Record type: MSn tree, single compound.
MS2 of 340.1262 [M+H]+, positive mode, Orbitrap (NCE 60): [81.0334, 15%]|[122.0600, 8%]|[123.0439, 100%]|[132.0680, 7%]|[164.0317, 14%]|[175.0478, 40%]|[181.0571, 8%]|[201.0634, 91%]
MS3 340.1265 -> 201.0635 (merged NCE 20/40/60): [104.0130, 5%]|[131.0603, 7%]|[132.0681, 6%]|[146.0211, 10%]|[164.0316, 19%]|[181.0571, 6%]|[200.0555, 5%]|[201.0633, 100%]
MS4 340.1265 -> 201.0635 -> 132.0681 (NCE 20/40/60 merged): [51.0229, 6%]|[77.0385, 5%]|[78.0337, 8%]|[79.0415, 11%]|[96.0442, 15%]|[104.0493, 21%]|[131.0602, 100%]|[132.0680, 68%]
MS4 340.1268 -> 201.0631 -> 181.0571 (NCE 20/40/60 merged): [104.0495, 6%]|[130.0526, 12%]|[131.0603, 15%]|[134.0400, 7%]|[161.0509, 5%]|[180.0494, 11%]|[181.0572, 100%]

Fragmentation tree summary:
C16H17F3N3O2+ -(C7H9NO2)-> C9H8F3N2+ -(CF3)-> C8H8N2+
C16H17F3N3O2+ -(C7H9NO2)-> C9H8F3N2+ -(FH)-> C9H7F2N2+
Q: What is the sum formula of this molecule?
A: C16H16F3N3O2
Q: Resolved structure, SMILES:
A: Cc1cc(C(=O)NC2CN(c3cc(C(F)(F)F)ccn3)C2)c(C)o1
